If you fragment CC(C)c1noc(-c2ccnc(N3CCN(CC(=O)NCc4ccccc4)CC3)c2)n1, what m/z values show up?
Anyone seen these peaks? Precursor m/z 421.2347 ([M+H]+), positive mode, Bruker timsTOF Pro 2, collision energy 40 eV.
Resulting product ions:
abundant [over 30%] | 189.0774 [C9H9N4O+]	215.0933 [C11H11N4O+]
less abundant [5 to 30%] | 82.0656 [C5H8N+]	91.0548 [C7H7+]	163.0623	231.1245 [C12H15N4O+]	244.1201 [C12H14N5O+]	257.1402 [C14H17N4O+]	286.1666 [C15H20N5O+]
low abundance [up to 5%] | 120.0686 [C7H8N2+]	146.0800	174.1032 [C10H12N3+]	187.0616 [C9H7N4O+]	205.1091 [C10H13N4O+]	213.0776 [C11H9N4O+]	229.1045
CCS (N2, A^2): 220.5
